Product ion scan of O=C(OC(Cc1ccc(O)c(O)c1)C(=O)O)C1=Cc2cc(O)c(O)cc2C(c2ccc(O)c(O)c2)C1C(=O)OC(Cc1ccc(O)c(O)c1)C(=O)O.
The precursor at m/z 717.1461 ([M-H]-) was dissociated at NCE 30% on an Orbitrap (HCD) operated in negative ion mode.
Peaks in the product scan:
339.051 100 C18H11O7-
365.066 49 C20H13O7-
353.067 29 C19H13O7-
475.104 25 C26H19O9-
197.045 17 C9H9O5-
243.029 16 C13H7O5-
109.029 12 C6H5O2-
321.077 11
